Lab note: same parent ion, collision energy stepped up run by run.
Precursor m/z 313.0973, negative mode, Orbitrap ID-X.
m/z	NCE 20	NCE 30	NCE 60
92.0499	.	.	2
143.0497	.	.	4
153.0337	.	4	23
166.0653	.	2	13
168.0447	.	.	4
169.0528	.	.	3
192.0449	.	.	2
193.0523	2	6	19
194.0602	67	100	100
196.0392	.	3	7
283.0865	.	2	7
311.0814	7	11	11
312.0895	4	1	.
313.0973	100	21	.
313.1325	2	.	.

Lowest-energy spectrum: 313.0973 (C20H13N2O2-) on top. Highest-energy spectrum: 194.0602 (C13H8NO-) on top.
Adduct	[M-H]-
Formula	C20H14N2O2
Smiles	O=C(Nc1ccccc1)c1ccc2noc(-c3ccccc3)c2c1
